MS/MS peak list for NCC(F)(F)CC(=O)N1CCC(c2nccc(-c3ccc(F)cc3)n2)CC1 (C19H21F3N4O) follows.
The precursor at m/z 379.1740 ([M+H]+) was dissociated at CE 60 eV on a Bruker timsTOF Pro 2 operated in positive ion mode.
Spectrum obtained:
mz 82.0294 abund 4.9, mz 121.0450 abund 15.9, mz 133.0452 abund 8.6, mz 174.0718 abund 4.9,
mz 175.0669 abund 4.5, mz 185.0645 abund 4.2, mz 192.0679 abund 7.2, mz 201.0828 abund 11.3,
mz 212.0743 abund 82.0, mz 213.0824 abund 61.5, mz 215.0998 abund 15.3, mz 225.0839 abund 44.1,
mz 226.0904 abund 58.7, mz 227.1079 abund 5.0, mz 239.0965 abund 13.0, mz 241.1141 abund 100.0
